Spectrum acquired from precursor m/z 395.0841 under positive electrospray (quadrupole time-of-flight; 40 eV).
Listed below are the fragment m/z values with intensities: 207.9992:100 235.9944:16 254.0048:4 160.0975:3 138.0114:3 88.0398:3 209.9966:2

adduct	[M+H]+
formula	C18H19ClN2O4S
smiles	O=C(O)CN(C(=O)Cc1csc(-c2ccccc2Cl)n1)C1CCOCC1
